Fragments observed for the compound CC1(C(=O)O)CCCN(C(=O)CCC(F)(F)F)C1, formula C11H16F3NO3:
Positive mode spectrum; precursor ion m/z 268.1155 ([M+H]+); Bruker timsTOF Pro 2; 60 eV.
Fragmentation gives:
98.0972 / 100 (C6H12N+)
77.0202 / 35 (C3H3F2+)
70.0657 / 14 (C4H8N+)
97.0263 / 12 (C3H4F3+)
83.0741 / 9 (C5H9N+)
82.0660 / 8 (C5H8N+)
96.0811 / 5 (C6H10N+)
79.0546 / 5 (C6H7+)
68.9949 / 4 (CF3+)
125.0216 / 3 (C4H4F3O+)
68.0501 / 3 (C4H6N+)
Collision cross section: 148.0
